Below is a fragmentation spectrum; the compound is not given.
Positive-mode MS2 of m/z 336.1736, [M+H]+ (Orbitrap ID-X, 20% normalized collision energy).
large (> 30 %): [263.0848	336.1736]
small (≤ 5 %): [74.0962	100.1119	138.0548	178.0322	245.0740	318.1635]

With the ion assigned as [M+H]+, the free molecule has mass 336.1736 - 1.0073 = 335.1663.
16 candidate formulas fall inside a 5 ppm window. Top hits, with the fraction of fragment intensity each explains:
C15H27FNO4P +0.4 ppm, 95%
C17H25N3O2S -1.3 ppm, 100%
C12H26ClN7S +1.3 ppm, 90%
C11H24F3N3O5 -1.4 ppm, 93%
m/z 178.0322 unexplained by C15H27FNO4P; explained by C17H25N3O2S as C9H8NOS+.
Selected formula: C17H25N3O2S (error -1.3 ppm, RDBE 7).
Assigned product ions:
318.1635 C17H24N3OS+, loss of water (H2O)
263.0848 C13H15N2O2S+, loss of diethylamine (C4H11N)
178.0322 C9H8NOS+, loss of C8H18N2O
Which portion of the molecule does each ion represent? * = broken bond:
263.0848 *CCNC(=O)CC1CSc2ccccc2NC1=O
178.0322 *C1CSc2ccccc2NC1=O
Structure: CCN(CC)CCNC(=O)CC1CSc2ccccc2NC1=O (C17H25N3O2S).
